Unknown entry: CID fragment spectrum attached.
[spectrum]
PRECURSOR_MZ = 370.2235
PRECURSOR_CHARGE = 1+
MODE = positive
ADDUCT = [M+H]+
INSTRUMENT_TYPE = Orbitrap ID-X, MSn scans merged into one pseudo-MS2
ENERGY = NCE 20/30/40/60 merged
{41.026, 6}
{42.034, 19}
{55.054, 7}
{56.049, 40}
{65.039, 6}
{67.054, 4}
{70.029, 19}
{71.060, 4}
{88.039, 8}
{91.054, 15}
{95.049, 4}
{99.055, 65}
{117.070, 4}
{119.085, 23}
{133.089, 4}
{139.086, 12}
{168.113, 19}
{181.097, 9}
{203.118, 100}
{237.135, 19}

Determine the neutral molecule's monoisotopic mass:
369.2165
Formula, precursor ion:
C20H28N5O2+
Peak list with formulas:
203.118 C12H15N2O+, 99.055 C4H7N2O+, 56.049 C3H6N+
Write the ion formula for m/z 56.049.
C3H6N+
Interpret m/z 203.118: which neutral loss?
C8H13N3O
List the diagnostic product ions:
91.054 = benzyl/tropylium
MolecularFormula:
C20H27N5O2
double_bond_equivalents:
10
Groups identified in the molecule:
tertiary amine, urea, benzene ring, piperidine
Structural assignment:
c1cccc2c1CCN(CCNC(=O)N1CCCC(c3nc(C)no3)C1)C2
